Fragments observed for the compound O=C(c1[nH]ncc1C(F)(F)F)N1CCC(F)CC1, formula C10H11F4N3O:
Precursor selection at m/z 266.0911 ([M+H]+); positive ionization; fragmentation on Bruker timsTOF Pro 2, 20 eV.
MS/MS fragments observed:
**INTENSE [30-100%]** 246.086
**MODERATE [5-30%]** 163.012 266.092
**FAINT [0-5%]** 226.080
